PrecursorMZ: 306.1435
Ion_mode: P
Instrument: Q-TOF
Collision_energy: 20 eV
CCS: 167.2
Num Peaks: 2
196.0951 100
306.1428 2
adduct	[M+H]+
neutral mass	305.1351
candidate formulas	C13H18F3N3O2 (+3.6 ppm), C7H21ClFN7O3 (-5.3 ppm), C8H19ClF3N7 (+6.4 ppm); 26 CHNOPSFCl formulas within 10 ppm
formula	C13H18F3N3O2
fragments	196.0951 C8H13F3NO+
groups	alcohol, tertiary amine, trifluoromethyl
smiles	OC1(C(F)(F)F)CCCN(Cc2nc(C3CC3)no2)CC1
